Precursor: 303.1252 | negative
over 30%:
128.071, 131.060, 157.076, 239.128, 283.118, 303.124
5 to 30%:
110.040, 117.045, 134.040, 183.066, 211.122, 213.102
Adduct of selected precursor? [M-H]-. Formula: C15H17FN4O2. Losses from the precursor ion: FH (hydrogen fluoride) to 283.118. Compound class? Organoheterocyclic compounds > Azoles > Triazoles. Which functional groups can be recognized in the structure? carboxylic acid; tertiary amine; benzene ring; piperidine; aryl fluoride. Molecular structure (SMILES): c1(F)ccccc1-n1nncc1CN1CCC(C(=O)O)CC1. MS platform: Orbitrap ID-X. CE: 20% (normalized).
